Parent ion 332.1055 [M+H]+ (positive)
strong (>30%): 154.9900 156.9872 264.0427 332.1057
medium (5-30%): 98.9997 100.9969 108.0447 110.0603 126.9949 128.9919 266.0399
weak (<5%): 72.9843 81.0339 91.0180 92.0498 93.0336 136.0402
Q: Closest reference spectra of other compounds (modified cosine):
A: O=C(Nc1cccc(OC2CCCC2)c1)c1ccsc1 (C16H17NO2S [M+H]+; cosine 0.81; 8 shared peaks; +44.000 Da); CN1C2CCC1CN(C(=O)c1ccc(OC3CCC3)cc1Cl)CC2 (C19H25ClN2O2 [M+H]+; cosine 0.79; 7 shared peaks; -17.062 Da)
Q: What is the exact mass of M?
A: 331.0975
Q: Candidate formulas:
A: C18H18ClNO3 (+2.1 ppm), C16H14F5NO (-4.0 ppm), C17H15F2N3S (+8.3 ppm); 66 CHNOPSFCl formulas within 10 ppm
Q: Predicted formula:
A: C18H18ClNO3
Q: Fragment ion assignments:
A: 264.0427 C13H11ClNO3+, 154.9900 C7H4ClO2+, 98.9997 C5H4Cl+
Q: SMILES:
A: O(c1ccc(NC(=O)c2ccc(O)c(Cl)c2)cc1)C1CCCC1
Q: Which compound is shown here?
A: 3-chloro-N-[4-(cyclopentyloxy)phenyl]-4-hydroxybenzamide
Q: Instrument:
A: Bruker timsTOF Pro 2
Q: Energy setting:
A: 20/40/60 eV combined
Q: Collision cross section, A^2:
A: 186.4
